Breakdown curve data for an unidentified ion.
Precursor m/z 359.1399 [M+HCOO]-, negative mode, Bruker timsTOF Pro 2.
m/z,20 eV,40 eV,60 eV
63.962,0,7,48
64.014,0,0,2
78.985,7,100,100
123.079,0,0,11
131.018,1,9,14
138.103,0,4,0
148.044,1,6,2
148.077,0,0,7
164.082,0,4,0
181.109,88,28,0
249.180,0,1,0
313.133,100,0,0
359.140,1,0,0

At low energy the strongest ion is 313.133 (C13H21N4O3S-), but at high energy 78.985 (CH3O2S-) outgrows it.
What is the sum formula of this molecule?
C13H22N4O3S
Structure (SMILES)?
CC(C)c1nn(C)cc1NC(=O)NC1(C)CCS(=O)(=O)C1
